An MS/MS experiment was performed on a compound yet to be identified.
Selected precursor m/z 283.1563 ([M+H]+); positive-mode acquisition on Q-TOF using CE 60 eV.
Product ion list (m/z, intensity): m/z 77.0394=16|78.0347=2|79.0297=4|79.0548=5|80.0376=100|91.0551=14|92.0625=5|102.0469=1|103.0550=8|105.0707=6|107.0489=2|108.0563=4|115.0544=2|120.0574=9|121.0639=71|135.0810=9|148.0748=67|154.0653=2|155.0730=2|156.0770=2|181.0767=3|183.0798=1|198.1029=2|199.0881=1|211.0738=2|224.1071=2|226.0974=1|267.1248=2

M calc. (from [M+H]+): 283.1563 - 1.0073 = 282.1490 Da
20 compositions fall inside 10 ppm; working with C16H18N4O (+3.4 ppm; RDBE 10).
Here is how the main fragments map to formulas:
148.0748 C9H10NO+, loss of C7H9N3
135.0810 C9H11O+, loss of C7H8N4
121.0639 C8H9O+, loss of C8H10N4
120.0574 C6H6N3+, loss of C10H13NO
103.0550 C8H7+, loss of C8H12N4O
91.0551 C7H7+, loss of C9H12N4O; benzyl/tropylium
77.0394 C6H5+, loss of C10H14N4O; phenyl
Structure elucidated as COc1cc(CNc2ccc3nc(C)nn3c2)ccc1C; its formula is C16H18N4O.
